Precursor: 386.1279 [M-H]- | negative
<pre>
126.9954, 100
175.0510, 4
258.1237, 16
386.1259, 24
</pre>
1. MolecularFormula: C20H22ClN3O3
2. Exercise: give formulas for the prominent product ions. 258.1237 C14H16N3O2-; 175.0510 C9H7N2O2-; 126.9954 C6H4ClO-
3. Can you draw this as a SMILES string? CNC(=O)c1cccc(NC(=O)N2CCC(Oc3ccccc3Cl)CC2)c1
4. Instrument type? Orbitrap ID-X
5. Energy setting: NCE 20%
